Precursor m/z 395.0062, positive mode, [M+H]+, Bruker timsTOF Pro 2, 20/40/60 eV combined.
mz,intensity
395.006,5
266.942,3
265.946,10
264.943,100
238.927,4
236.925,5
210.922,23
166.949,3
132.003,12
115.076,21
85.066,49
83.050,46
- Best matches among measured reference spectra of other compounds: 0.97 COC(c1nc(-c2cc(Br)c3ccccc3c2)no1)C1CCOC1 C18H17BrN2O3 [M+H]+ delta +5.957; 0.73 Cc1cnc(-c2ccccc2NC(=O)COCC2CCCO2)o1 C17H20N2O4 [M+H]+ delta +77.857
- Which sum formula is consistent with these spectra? C16H15BrN2O3S
- Identify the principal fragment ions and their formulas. 264.943 C10H6BrN2S+; 210.922 C8H4BrS+; 132.003 C8H4S+; 115.076 C6H11O2+; 85.066 C5H9O+; 83.050 C5H7O+
- Write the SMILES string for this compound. COC(c1nc(-c2ccc3scc(Br)c3c2)no1)C1CCOC1
